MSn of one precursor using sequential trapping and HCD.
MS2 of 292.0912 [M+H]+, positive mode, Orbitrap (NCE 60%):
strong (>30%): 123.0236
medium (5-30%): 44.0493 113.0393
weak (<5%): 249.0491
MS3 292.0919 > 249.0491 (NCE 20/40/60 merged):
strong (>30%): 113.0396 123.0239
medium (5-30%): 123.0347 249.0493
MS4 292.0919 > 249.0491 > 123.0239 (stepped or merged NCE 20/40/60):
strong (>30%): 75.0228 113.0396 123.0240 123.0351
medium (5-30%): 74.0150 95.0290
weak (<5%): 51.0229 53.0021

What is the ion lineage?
C14H15FN3OS+ -(C2H5N)-> C12H10FN2OS+ -(C5H6N2S)-> C7H4FO+
Q: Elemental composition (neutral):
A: C14H14FN3OS
Q: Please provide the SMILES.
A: CN1CCc2nc(NC(=O)c3cccc(F)c3)sc2C1
Q: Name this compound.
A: 3-FLUORO-N-{5-METHYL-4H,5H,6H,7H-[1,3]THIAZOLO[5,4-C]PYRIDIN-2-YL}BENZAMIDE
